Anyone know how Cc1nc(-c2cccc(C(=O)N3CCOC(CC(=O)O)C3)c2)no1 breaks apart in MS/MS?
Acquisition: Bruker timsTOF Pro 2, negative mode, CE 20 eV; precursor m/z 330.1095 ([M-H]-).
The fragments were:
strong (>30%): 203.046 244.108 330.109
medium (5-30%): 161.036 182.049 246.088
weak (<5%): 83.024 204.077 227.082
Collision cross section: 199.0
